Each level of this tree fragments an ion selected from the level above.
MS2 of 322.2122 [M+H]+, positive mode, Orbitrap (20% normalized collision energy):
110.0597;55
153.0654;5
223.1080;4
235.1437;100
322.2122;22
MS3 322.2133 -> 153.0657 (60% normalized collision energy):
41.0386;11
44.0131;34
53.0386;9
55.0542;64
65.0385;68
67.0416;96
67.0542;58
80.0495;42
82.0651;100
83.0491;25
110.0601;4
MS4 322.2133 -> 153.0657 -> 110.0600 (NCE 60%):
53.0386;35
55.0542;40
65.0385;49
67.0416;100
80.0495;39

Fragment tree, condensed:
C17H28N3O3+ -(C10H19NO)-> C7H9N2O2+ -(CHNO)-> C6H8NO+
Q: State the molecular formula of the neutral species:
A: C17H27N3O3
Q: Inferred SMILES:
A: O=C(NCC(c1ccco1)N1CCOCC1)NC1CCCCC1
